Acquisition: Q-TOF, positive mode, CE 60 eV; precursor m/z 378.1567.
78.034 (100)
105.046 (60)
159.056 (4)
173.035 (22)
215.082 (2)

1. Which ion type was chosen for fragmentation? [M+H]+
2. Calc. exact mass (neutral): 377.1488
3. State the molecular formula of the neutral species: C20H19N5O3
4. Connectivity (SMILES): c1cccc2ncc(C(=O)Nc3cc(C(N)=O)ccc3N3CCCC3)c(=O)n12
